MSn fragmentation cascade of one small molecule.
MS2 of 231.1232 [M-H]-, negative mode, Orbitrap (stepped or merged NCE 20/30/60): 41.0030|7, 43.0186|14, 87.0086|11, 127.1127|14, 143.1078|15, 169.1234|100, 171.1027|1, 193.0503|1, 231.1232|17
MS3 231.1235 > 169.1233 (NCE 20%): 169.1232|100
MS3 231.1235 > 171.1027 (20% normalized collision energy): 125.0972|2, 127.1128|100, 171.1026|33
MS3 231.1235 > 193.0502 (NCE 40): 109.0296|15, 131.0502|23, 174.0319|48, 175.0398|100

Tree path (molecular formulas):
C11H19O5- -(CH2O3)-> C10H17O2-
C11H19O5- -(C2H4O2)-> C9H15O3-
C11H19O5- -(CH10O)-> C10H9O4-
Formula: C11H20O5
Class: Hydroxy acids and derivatives / Medium-chain hydroxy acids and derivatives
Smiles: CCCCCCC(C(=O)O)C(O)CC(=O)O
Name: 2-hexyl-3-hydroxypentanedioic acid
